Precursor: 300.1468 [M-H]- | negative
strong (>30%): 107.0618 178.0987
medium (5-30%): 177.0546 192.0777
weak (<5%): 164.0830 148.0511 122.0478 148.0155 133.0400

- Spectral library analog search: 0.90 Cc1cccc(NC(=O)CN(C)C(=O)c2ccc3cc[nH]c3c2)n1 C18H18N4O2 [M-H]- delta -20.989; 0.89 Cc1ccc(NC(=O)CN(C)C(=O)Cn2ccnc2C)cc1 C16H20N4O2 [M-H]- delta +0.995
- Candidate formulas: C15H19N5O2 (+0.7 ppm), C12H25F2NO3S (+5.8 ppm), C7H24ClN9S (-7.7 ppm), C9H24ClN5O4 (+8.0 ppm); 23 CHNOPSFCl formulas within 10 ppm
- Which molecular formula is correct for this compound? C15H19N5O2
- Identify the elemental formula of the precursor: C15H18N5O2-
- So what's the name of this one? 2-[1-(5-ethyl-1H-pyrazol-4-yl)-N-methylformamido]-N-(4-methylpyridin-2-yl)acetamide
- Resolved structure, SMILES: CCc1[nH]ncc1C(=O)N(C)CC(=O)Nc1cc(C)ccn1
- MS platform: Bruker timsTOF Pro 2
- CE: 40 eV
- CCS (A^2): 179.1
